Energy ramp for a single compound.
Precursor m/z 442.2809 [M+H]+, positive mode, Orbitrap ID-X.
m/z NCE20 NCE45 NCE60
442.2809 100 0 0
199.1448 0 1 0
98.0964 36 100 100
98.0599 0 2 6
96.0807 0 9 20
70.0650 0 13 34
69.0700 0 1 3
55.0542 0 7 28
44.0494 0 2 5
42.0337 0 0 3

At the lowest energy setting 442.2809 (C24H36N5O3+) is the base peak; at the highest, 98.0964 (C6H12N+) is.
{"fragments": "98.0964 C6H12N+, 96.0807 C6H10N+, 70.0650 C4H8N+, 55.0542 C4H7+", "formula": "C24H35N5O3", "smiles": "CC(C)CN(C(=O)C1CN(Cc2nc3ccccc3c(=O)[nH]2)CCO1)C1CCN(C)CC1"}
